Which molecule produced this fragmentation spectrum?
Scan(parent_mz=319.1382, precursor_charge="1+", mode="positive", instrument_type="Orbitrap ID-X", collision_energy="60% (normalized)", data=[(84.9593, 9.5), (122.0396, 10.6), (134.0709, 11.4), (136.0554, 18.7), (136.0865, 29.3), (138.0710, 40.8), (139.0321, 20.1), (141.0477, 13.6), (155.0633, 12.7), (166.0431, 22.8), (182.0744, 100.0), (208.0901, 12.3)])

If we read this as [M+H]+, the neutral should be 319.1382 - 1.0073 = 318.1309 Da.
Mass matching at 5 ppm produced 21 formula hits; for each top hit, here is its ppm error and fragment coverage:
C12H24F2O5S -1.0 ppm, 48%
C16H19FN4S -1.6 ppm, 97%
C10H18F4N4O3 -1.8 ppm, 45%
C11H22F3N2O3P -3.4 ppm, 45%
C11H22N6OS2 +4.0 ppm, 74%
For C16H19FN4S, m/z 138.0710 corresponds to C8H9FN+; C11H22N6OS2 offers no such fragment.
Looks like C16H19FN4S is the answer: fragments fit, -1.6 ppm, RDBE 9.
Here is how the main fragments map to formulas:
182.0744 C8H12N3S+, loss of C8H8FN
166.0431 C7H8N3S+, loss of C9H12FN
139.0321 C6H7N2S+, loss of C10H13FN2
138.0710 C8H9FN+, loss of C8H11N3S
136.0865 C7H10N3+, loss of C9H10FNS
Proposed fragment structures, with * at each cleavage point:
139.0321 *c1nc(SC)ncc1C
Note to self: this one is CSc1ncc(C)c(N2CCN(c3ccc(F)cc3)CC2)n1, C16H19FN4S.
